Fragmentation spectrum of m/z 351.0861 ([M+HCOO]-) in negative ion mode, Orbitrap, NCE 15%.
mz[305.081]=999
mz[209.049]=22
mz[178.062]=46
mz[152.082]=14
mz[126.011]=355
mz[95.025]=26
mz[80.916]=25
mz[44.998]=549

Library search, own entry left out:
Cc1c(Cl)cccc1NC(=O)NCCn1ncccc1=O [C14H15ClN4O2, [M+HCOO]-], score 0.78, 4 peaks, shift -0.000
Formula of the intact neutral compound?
C14H15ClN4O2
Give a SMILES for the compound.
O=C(NCCCn1ncccc1=O)Nc1ccc(Cl)cc1
